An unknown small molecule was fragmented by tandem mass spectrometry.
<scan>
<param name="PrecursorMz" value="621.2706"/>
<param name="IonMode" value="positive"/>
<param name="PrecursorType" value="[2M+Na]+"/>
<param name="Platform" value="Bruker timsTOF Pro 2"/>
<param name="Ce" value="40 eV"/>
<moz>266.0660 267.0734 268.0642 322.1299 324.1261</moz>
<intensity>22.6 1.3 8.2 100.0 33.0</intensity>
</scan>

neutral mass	299.1401
precursor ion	C28H44Cl2N6NaO4+
fragments	266.0660 C10H14ClN3NaO2+
formula	C14H22ClN3O2
rdbe	5
groups	methoxy; piperidine; aryl chloride
smiles	n1(C(C)(C)C)ncc(N2CCC(OC)CC2)c(Cl)c1=O
